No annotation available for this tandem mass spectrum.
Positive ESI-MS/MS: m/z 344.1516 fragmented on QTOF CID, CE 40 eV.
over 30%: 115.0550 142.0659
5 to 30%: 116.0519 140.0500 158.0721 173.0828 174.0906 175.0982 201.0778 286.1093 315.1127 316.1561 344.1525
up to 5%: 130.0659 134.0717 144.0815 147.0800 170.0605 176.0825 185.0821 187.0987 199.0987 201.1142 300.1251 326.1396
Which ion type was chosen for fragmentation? [M+H]+. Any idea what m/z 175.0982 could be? C9H11N4+. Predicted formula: C20H17N5O. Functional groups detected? amide; nitrile; benzene ring. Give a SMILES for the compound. Cc1nc(-c2cccc(NC(=O)C3(c4ccc(C#N)cc4)CC3)c2)n[nH]1. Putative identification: 1-(4-cyanophenyl)-N-[3-(5-methyl-1H-1,2,4-triazol-3-yl)phenyl]cyclopropane-1-carboxamide.
